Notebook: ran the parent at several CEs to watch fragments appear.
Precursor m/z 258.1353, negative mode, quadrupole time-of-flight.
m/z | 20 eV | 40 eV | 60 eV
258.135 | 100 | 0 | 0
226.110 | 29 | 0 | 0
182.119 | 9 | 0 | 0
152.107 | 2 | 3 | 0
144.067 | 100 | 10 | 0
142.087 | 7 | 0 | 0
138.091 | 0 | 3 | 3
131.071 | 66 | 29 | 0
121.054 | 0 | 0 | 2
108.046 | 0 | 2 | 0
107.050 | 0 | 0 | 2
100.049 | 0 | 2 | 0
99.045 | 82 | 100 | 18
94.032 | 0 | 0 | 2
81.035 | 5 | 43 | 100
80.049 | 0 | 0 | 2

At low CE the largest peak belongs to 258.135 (C12H20NO5-); by high CE, 81.035 (C5H5O-) is largest.
ADDUCT: [M-H]-
FORMULA: C12H21NO5
SMILES: C(C(=O)O)C1CN(C(=O)CC(C)(C)OC)CCO1
